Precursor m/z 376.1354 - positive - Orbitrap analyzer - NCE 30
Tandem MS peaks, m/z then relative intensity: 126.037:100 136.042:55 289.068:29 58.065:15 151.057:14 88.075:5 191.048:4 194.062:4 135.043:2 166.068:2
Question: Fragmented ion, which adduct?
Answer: [M+H]+
Question: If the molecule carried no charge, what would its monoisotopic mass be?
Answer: 375.1286
Question: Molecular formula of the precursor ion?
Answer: C15H26N3O4S2+
Question: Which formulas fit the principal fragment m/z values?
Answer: 289.068 C11H17N2O3S2+; 194.062 C10H12NOS+; 191.048 C6H11N2O3S+; 151.057 C9H11S+; 136.042 C4H10NO2S+; 126.037 C6H8NS+; 88.075 C4H10NO+; 58.065 C3H8N+
Question: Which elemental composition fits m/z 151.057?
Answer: C9H11S+
Question: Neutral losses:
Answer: C4H9NO (morpholine) to 289.068
Question: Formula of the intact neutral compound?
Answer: C15H25N3O4S2
Question: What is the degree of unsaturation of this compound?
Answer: 5
Question: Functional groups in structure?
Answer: amide, tertiary amine, sulfonamide, morpholine, thiophene
Question: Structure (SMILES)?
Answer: CC(C)(NS(C)(=O)=O)C(=O)NCC(c1cccs1)N1CCOCC1
